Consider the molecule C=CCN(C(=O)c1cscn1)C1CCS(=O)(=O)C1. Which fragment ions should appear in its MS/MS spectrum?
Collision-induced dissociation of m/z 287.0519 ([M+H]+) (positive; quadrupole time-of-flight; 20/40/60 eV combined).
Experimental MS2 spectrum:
masses = [111.986,287.052,83.991,126.038,153.013,181.043,221.075,229.010];
heights = [100,62,15,9,4,4,4,3];
label = ["C4H2NOS+","C11H15N2O3S2+","C3H2NS+","C6H8NS+","C6H5N2OS+","C8H9N2OS+","C11H13N2OS+","C8H9N2O2S2+"]
